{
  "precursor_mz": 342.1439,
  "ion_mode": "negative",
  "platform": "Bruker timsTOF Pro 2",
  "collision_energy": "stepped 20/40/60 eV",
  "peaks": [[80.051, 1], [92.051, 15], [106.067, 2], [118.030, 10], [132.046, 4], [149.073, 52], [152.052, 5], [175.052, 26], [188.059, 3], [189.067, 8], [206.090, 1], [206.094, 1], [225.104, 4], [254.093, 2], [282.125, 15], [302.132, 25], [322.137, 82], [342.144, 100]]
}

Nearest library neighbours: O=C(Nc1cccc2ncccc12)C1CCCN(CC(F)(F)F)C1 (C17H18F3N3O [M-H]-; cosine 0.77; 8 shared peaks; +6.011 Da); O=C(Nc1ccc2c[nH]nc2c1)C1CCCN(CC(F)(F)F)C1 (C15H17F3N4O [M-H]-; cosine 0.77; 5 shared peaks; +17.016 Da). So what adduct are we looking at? [M-H]-. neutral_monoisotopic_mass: 343.1508. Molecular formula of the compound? C16H20F3N3O2. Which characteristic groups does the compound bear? amide; tertiary amine; benzene ring; piperidine; trifluoromethyl. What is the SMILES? CNC(=O)c1cccc(NC(=O)CN2CCCC(C(F)(F)F)C2)c1.
